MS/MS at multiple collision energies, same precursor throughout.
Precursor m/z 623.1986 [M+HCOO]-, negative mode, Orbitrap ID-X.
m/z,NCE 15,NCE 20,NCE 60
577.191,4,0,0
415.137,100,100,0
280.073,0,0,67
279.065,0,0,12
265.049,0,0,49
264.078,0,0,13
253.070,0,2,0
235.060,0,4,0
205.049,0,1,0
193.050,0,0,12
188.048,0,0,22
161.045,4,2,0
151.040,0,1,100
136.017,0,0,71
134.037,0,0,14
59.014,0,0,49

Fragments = 193.050 C10H9O4-; 188.048 C11H8O3-; 151.040 C8H7O3-; 136.017 C7H4O3-; 134.037 C8H6O2-; 59.014 C2H3O2-
Formula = C28H34O13
Np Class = Shikimates and Phenylpropanoids; Lignans; Furofuranoid lignans
Smiles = COc1cc(C2OCC3(OC(C)=O)C(c4ccc(OC5OC(CO)C(O)C(O)C5O)c(OC)c4)OCC23)ccc1O
Name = 8-Hydroxypinoresinol-acetat
